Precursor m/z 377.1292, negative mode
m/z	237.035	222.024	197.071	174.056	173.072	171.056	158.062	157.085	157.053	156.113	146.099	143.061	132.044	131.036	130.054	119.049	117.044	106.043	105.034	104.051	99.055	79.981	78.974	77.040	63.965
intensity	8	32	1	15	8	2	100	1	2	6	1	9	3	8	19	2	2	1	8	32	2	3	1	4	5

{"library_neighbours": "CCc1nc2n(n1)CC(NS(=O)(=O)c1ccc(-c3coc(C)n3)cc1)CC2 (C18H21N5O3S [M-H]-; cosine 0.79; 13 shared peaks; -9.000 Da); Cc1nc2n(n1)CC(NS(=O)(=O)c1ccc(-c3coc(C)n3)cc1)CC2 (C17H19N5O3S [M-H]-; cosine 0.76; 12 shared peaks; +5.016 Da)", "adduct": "[M-H]-", "neutral_mass": "378.1362", "candidate_formulas": "C17H22N4O4S (+0.8 ppm), C10H28ClN6O3PS (-1.3 ppm), C15H24F2N4OS2 (+1.4 ppm), C19H24Cl2N4 (-3.5 ppm), C13H24ClN6O3P (+7.6 ppm); 121 CHNOPSFCl formulas within 10 ppm", "formula": "C17H22N4O4S", "groups": "lactam, tertiary amine, sulfonamide, benzene ring, piperazine", "smiles": "Cc1nc(-c2ccc(S(=O)(=O)NCCCN3CCNC(=O)C3)cc2)co1", "instrument": "Bruker timsTOF Pro 2", "collision_energy": "60 eV", "ccs": "197.1"}
